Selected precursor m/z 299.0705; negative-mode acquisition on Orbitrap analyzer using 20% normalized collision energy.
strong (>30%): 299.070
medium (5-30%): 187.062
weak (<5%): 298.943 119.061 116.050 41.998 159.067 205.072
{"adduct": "[M-H]-", "formula": "C15H13ClN4O", "smiles": "Cn1nnc2cc(CNC(=O)c3cccc(Cl)c3)ccc21", "name": "3-CHLORO-N-[(1-METHYL-1H-1,2,3-BENZOTRIAZOL-5-YL)METHYL]BENZAMIDE"}
